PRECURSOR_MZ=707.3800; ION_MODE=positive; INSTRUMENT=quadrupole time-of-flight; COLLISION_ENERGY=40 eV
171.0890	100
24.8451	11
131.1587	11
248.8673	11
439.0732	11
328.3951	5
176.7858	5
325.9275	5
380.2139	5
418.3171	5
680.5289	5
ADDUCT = [2M+H]+
FORMULA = C19H23N5O2
RDBE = 11
SMILES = Cn1cc(OC2CN(Cc3cnn(Cc4ccccc4)c3)CC2O)cn1
